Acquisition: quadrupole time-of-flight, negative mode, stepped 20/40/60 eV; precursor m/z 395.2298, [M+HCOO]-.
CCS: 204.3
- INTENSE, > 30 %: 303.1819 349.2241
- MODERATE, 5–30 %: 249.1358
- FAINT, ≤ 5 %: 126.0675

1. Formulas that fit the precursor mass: C18H30N4O3 (-0.6 ppm), C17H34O7 (+3.3 ppm), C16H35N2O4P (-5.3 ppm); 19 CHNOPSFCl formulas within 10 ppm
2. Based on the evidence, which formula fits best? C18H30N4O3
3. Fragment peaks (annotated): 349.2241 C18H29N4O3-, 303.1819 C16H23N4O2-, 249.1358 C12H17N4O2-
4. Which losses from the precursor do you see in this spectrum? CH2O2 (formic acid from the adduct) to 349.2241
5. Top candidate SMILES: CCOC1CC(C(=O)NC2CCCCC2Cc2nn(C)c(=O)n2C)C1
